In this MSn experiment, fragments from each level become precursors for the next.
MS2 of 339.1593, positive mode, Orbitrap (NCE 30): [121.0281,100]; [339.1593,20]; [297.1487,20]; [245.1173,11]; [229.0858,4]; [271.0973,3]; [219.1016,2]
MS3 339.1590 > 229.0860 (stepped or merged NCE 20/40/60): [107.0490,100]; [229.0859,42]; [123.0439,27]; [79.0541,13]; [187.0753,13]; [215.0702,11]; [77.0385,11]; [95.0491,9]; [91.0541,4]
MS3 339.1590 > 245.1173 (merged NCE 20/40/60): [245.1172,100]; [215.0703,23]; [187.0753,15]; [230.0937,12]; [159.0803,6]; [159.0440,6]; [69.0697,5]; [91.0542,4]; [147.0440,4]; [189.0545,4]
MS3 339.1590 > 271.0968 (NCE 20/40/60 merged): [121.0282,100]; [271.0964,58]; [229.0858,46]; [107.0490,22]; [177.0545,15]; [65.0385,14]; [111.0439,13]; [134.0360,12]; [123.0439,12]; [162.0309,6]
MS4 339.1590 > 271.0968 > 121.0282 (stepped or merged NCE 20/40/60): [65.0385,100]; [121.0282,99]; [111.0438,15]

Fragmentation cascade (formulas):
C21H23O4+ -(C7H10O)-> C14H13O3+
C21H23O4+ -(C6H6O)-> C15H17O3+
C21H23O4+ -(C5H8)-> C16H15O4+ -(C9H10O2)-> C7H5O2+
- By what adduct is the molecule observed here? [M+H]+
- What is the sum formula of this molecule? C21H22O4
- Predicted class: Phenylpropanoids and polyketides / Linear 1,3-diarylpropanoids
- Canonical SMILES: C=C(C)C(C)c1cc(C=CC(=O)c2ccc(O)cc2)c(OC)cc1O
- Can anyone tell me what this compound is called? Licochalcone E
- Main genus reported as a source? Glycyrrhiza
